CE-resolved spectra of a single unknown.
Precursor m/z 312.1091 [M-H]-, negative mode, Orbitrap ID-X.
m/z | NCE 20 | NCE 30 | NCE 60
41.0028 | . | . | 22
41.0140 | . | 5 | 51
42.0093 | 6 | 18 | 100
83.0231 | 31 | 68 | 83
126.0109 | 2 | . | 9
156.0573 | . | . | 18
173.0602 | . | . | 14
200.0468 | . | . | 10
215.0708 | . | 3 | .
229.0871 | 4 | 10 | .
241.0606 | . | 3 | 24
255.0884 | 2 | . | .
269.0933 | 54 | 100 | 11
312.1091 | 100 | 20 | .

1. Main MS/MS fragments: 173.0602 C11H9O2-; 83.0231 CHN5-; 41.0028 C2HO-
2. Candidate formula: C15H15N5O3
3. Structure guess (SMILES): O=C(OCC)c1ccc(-c2ccc(CNc3nn[nH]n3)o2)cc1
